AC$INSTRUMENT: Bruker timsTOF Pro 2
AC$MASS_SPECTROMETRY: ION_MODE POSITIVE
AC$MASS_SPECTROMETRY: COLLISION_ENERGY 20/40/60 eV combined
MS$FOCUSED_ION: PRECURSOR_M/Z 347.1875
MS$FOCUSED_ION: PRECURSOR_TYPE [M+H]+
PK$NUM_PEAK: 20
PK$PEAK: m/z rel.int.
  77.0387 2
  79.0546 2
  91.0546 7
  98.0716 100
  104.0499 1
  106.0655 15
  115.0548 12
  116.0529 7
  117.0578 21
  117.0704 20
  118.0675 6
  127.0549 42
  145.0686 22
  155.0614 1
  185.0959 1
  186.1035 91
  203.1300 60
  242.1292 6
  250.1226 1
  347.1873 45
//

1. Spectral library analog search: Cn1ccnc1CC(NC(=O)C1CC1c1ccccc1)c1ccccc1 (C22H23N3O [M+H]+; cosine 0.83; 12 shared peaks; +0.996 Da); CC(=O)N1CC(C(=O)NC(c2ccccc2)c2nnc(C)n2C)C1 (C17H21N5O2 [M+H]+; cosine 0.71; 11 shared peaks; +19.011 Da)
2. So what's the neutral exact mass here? 346.1794
3. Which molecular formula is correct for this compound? C21H22N4O
4. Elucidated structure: Cc1nnc(C(NC(=O)C2CC2c2ccccc2)c2ccccc2)n1C
5. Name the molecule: N-[(4,5-dimethyl-4H-1,2,4-triazol-3-yl)(phenyl)methyl]-2-phenylcyclopropane-1-carboxamide
